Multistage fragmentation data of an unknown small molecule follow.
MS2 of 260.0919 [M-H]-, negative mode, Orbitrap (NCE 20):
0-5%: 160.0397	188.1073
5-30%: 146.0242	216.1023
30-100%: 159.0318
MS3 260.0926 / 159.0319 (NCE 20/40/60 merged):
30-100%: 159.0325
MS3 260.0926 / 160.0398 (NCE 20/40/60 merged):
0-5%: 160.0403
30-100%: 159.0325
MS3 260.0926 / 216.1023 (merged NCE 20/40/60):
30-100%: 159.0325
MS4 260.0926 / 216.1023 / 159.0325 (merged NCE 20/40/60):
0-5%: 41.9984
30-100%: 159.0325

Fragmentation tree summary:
C14H14NO4-, minus C5H9O2 gives C9H5NO2-
C14H14NO4-, minus C5H8O2 gives C9H6NO2-
C14H14NO4-, minus CO2 gives C13H14NO2-, minus C4H9 gives C9H5NO2-
Give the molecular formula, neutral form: C14H15NO4. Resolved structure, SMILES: CCCCC(C(=O)O)N1C(=O)c2ccccc2C1=O. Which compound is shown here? 2-(1,3-dioxo-1,3-dihydro-2H-isoindol-2-yl)hexanoic acid.
